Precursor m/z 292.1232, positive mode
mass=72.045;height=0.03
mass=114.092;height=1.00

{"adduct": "[M+H]+", "formula": "C13H17N5OS", "precursor_ion": "C13H18N5OS+", "smiles": "CN(C)C(=O)CCCSc1n[nH]c(-c2ccccn2)n1", "instrument": "Bruker timsTOF Pro 2", "collision_energy": "20 eV", "ccs": "165.3"}
